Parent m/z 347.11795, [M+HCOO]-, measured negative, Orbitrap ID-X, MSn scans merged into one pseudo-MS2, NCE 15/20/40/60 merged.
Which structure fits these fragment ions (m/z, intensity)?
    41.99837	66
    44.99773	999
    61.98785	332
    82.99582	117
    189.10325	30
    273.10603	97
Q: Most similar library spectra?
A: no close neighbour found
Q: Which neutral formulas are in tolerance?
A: C11H23FO6S (-0.6 ppm), C15H18N4OS (-1.3 ppm), C15H24ClO2P (-1.6 ppm), C10H21F2N2O4P (-3.2 ppm), C11H21ClF2N2O3 (-3.7 ppm); 18 CHNOPSFCl formulas within 5 ppm
Q: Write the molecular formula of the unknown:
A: C15H18N4OS
Q: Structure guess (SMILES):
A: CC(NC(=O)N1Cc2ccccc2CC1C)c1csnn1
Q: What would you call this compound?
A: 3-methyl-N-[1-(1,2,3-thiadiazol-4-yl)ethyl]-1,2,3,4-tetrahydroisoquinoline-2-carboxamide
